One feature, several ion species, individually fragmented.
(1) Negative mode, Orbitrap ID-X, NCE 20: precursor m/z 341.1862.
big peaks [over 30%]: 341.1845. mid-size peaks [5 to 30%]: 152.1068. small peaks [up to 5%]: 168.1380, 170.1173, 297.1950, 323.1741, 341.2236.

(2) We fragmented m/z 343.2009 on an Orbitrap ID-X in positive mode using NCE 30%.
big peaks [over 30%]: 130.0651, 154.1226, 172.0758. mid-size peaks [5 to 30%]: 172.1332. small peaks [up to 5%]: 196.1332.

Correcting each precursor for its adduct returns 342.1935 from 341.1862 as [M-H]-, 342.1936 from 343.2009 as [M+H]+.
Formula: C20H26N2O3
Fragments: from the [M+H]+ precursor, 172.1332 C9H18NO2+; 172.0758 C11H10NO+; 154.1226 C9H16NO+; 130.0651 C9H8N+
Class: Organic acids and derivatives > Carboxylic acids and derivatives > Amino acids, peptides, and analogues
Smiles: O=C(O)CC1(CNC(=O)CCc2c[nH]c3ccccc23)CCCCC1
Name: [1-({[3-(1H-indol-3-yl)propanoyl]amino}methyl)cyclohexyl]acetic acid
